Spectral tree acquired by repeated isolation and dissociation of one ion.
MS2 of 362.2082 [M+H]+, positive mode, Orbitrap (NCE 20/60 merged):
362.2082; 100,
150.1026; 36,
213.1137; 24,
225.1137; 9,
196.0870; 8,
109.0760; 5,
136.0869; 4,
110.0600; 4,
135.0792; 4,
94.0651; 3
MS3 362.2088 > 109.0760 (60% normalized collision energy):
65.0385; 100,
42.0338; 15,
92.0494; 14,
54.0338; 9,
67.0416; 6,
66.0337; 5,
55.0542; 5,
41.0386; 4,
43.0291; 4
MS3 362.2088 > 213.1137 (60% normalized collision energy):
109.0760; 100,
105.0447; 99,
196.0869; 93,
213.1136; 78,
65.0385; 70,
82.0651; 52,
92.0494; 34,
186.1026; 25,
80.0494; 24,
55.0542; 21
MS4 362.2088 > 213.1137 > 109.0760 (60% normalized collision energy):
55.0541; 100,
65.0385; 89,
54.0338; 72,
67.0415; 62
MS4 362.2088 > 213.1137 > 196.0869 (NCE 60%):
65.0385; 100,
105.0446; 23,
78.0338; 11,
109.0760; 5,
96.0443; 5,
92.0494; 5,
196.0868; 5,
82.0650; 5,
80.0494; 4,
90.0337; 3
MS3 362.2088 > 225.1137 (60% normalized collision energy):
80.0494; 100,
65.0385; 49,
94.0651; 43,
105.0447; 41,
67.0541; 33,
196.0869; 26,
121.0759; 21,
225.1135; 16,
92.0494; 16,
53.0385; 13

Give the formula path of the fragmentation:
C20H24N7+ -(C14H15N5)-> C6H9N2+
C20H24N7+ -(C8H11N3)-> C12H13N4+ -(C6H4N2)-> C6H9N2+
C20H24N7+ -(C8H11N3)-> C12H13N4+ -(H3N)-> C12H10N3+
C20H24N7+ -(C7H11N3)-> C13H13N4+
- What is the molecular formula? C20H23N7
- Putative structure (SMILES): Cc1nc(C2CCCN(c3nc(-c4cccnc4)nc4c3CCC4)C2)n[nH]1
